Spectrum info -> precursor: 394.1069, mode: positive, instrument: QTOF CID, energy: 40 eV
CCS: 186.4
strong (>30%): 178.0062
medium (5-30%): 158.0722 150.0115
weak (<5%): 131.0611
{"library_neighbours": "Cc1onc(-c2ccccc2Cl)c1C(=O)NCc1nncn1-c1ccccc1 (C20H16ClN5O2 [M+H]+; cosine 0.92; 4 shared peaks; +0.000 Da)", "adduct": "[M+H]+", "neutral_mass": "393.0993", "formula": "C20H16ClN5O2", "precursor_ion": "C20H17ClN5O2+", "fragments": "178.0062 C9H5ClNO+, 158.0722 C9H8N3+, 150.0115 C8H5ClN+", "smiles": "Cc1onc(-c2ccccc2Cl)c1C(=O)NCc1ncnn1-c1ccccc1"}
